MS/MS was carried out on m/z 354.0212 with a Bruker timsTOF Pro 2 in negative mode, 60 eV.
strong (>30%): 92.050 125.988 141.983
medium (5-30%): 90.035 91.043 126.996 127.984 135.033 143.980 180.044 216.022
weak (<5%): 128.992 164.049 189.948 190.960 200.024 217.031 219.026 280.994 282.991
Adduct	[M-H]-
Formula	C15H14ClNO5S
Smiles	CCOc1ccc(Cl)cc1S(=O)(=O)Nc1ccc(C(=O)O)cc1
Name	4-(5-chloro-2-ethoxybenzenesulfonamido)benzoic acid
